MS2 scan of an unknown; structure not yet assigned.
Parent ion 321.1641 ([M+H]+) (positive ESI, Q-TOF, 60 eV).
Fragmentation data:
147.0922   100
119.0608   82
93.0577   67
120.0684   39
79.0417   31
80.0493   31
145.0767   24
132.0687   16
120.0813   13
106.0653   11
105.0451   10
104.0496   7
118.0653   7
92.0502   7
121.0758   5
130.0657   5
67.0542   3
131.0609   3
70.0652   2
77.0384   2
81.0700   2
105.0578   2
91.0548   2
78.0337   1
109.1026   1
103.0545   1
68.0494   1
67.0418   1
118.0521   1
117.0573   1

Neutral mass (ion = [M+H]+): 321.1641 - 1.0073 = 320.1568 Da.
Exam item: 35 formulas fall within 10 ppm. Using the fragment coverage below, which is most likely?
C12H19F3N6O -1.3 ppm, 91%
C15H18F2N6 +2.3 ppm, 92%
C17H24N2O2S +3.0 ppm, 92%
C12H22F2N6S -8.3 ppm, 91%
C14H20N6O3 -8.9 ppm, 92%
Although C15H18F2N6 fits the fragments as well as C17H24N2O2S does, the formula is C17H24N2O2S (+3.0 ppm, RDBE 7).
Assigned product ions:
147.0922 C9H11N2+, loss of C8H14O2S
145.0767 C9H9N2+, loss of C8H16O2S
120.0684 C7H8N2+, loss of C10H17O2S
119.0608 C7H7N2+, loss of C10H18O2S
93.0577 C6H7N+, loss of C11H18NO2S
80.0493 C5H6N+, loss of C12H19NO2S
79.0417 C5H5N+, loss of C12H20NO2S
Hence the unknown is C12(CS(=O)(=O)N3CCCC3c3ccncc3)CCC(CC1)C2, corresponding to C17H24N2O2S.
